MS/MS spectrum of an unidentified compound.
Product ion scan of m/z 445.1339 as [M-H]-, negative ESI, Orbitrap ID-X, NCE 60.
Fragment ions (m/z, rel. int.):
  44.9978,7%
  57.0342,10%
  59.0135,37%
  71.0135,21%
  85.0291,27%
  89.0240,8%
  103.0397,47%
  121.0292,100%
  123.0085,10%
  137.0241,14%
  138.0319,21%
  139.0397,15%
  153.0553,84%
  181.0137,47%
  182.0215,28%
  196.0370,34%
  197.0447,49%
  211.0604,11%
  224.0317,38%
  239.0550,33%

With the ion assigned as [M-H]-, the free molecule has mass 445.1339 + 1.0073 = 446.1412.
My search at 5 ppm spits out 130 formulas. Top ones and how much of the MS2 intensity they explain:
C16H18N10O6 +0.2 ppm, 100%
C20H27FO8S +0.2 ppm, 100%
C18H21F3N4O6 -0.3 ppm, 100%
C19H26O12 -2.8 ppm, 100%
Fragment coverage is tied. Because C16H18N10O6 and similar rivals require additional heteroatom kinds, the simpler C19H26O12 is chosen (-2.8 ppm; RDBE 7).
Formulas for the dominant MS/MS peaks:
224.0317 C10H8O6-, loss of C9H17O6
197.0447 C9H9O5-, loss of C10H16O7
181.0137 C8H5O5-, loss of C11H20O7
153.0553 C8H9O3-, loss of C11H16O9
121.0292 C7H5O2-, loss of C12H20O10
103.0397 C4H7O3-, loss of C15H18O9
59.0135 C2H3O2-, loss of C17H22O10; acetate or sugar cross-ring ion
Portions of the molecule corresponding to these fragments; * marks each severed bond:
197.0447 *OC(=O)c1cc(OC)c(O)c(OC)c1
153.0553 *c1cc(OC)c(O)c(OC)c1
103.0397 *OC(C)(C)C(=O)O
Structure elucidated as COc1cc(C(=O)OCC2OC(OC(C)(C)C(=O)O)C(O)C(O)C2O)cc(OC)c1O; its formula is C19H26O12.
Chemical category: Hydrolyzable tannins
